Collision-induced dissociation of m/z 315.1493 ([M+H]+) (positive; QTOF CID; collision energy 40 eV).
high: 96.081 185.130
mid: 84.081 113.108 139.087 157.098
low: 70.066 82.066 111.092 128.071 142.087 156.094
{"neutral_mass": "314.1413", "precursor_ion": "C13H23N4O3S+", "fragments": "185.130 C9H17N2O2+; 157.098 C7H13N2O2+; 142.087 C7H12NO2+; 139.087 C7H11N2O+; 113.108 C6H13N2+; 111.092 C6H11N2+; 96.081 C6H10N+; 84.081 C5H10N+", "diagnostic_ions": "84.081 = tetrahydropyridinium (piperidine type)", "formula": "C13H22N4O3S", "rdbe": "5", "groups": "tertiary amine, carbamate, piperidine", "smiles": "CCOC(=O)NC1CCCN(Cc2nnc(OCC)s2)C1"}
